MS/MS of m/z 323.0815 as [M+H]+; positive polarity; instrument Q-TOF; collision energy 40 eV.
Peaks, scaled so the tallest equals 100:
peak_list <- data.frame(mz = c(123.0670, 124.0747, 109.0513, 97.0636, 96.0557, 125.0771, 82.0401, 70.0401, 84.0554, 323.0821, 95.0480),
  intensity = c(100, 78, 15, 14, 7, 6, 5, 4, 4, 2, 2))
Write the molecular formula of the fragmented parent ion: C13H15N4O4S+. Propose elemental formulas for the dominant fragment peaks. 123.0670 C5H7N4+, 109.0513 C4H5N4+, 96.0557 C4H6N3+, 84.0554 C3H6N3+, 82.0401 C3H4N3+, 70.0401 C2H4N3+. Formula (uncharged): C13H14N4O4S. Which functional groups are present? ester, methoxy, aniline nitrogen, sulfonamide, benzene ring. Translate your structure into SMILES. COC(=O)c1ccc(S(=O)(=O)N2CCCn3ncnc32)cc1. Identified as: methyl 4-{4H,5H,6H,7H-[1,2,4]triazolo[1,5-a]pyrimidine-4-sulfonyl}benzoate.
